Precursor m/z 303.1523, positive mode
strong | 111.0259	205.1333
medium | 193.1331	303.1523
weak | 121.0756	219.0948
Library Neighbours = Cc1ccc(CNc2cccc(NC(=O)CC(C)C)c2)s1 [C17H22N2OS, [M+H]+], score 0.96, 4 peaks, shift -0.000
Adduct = [M+H]+
Formula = C17H22N2OS
Fragments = 219.0948 C12H15N2S+, 205.1333 C12H17N2O+, 193.1331 C11H17N2O+, 121.0756 C7H9N2+, 111.0259 C6H7S+
Name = N-(4-{[(5-methyl-2-thienyl)methyl]amino}phenyl)pentanamide
Smiles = CCCCC(=O)Nc1ccc(NCc2ccc(C)s2)cc1
Instrument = Orbitrap ID-X
Collision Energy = 20% (normalized)
